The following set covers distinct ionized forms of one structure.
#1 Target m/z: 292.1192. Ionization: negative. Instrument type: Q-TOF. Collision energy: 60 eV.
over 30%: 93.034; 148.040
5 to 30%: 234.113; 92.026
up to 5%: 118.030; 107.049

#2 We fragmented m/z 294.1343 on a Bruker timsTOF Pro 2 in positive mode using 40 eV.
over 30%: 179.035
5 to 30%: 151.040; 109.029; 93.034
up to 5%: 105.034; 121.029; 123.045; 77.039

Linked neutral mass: 293.1265 from 292.1192 as [M-H]-, 293.1270 from 294.1343 as [M+H]+
Identify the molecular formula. C15H19NO5. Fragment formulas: from the [M-H]- precursor, 234.113 C13H16NO3-, 148.040 C8H6NO2-, 118.030 C7H4NO-, 93.034 C6H5O-, 92.026 C6H4O-. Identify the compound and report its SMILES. O=C(O)COc1cccc(C(=O)NCC2CCCOC2)c1. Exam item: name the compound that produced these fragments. 2-(3-{[(oxan-3-yl)methyl]carbamoyl}phenoxy)acetic acid.
